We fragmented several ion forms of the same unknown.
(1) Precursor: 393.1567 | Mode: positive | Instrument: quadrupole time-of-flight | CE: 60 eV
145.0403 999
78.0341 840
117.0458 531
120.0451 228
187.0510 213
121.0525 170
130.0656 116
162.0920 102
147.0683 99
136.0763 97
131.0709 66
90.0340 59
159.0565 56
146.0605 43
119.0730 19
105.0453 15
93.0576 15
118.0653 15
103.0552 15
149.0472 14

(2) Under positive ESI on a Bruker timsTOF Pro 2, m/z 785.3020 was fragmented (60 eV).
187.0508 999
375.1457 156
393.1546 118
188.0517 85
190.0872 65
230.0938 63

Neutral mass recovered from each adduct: 392.1494 from 393.1567 as [M+H]+, 392.1474 from 785.3020 as [2M+H]+.
Formula	C21H20N4O4
Fragments	from the [M+H]+ precursor, 187.0510 C10H7N2O2+; 145.0403 C8H5N2O+; 120.0451 C7H6NO+; 117.0458 C7H5N2+; 78.0341 C5H4N+
Smiles	COc1ccccc1N1CCC(NC(=O)c2c(-c3ccccn3)noc2C)C1=O
